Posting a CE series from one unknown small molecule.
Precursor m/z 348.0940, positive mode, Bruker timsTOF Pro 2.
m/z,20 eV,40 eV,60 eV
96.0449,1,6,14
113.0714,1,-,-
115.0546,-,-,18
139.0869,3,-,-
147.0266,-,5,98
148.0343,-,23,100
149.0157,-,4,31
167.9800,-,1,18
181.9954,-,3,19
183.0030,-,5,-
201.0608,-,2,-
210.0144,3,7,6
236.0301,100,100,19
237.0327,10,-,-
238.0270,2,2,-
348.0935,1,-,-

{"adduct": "[M+H]+", "fragments": "236.0301 C12H11ClNS+, 96.0449 C5H6NO+", "formula": "C17H18ClN3OS", "smiles": "Cc1cnc(CNC(C)c2nc(-c3ccc(Cl)cc3)c(C)s2)o1", "name": "{1-[4-(4-chlorophenyl)-5-methyl-1,3-thiazol-2-yl]ethyl}[(5-methyl-1,3-oxazol-2-yl)methyl]amine"}
